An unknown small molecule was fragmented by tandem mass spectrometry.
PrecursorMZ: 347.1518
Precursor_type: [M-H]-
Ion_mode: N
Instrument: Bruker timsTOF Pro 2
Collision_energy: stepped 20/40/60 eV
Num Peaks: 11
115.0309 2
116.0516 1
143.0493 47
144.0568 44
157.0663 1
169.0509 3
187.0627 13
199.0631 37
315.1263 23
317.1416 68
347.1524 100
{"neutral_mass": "348.1586", "precursor_ion": "C20H19N4O2-", "fragments": "317.1416 C19H17N4O-, 144.0568 C8H6N3-, 143.0493 C10H7O-", "neutral_losses": "CH2O (formaldehyde) to 317.1416", "formula": "C20H20N4O2", "rdbe": "13", "groups": "amide, alcohol, benzene ring, pyrrolidine", "smiles": "O=C(c1ccc(-c2ncn[nH]2)cc1)N1CCC(CO)(c2ccccc2)C1"}
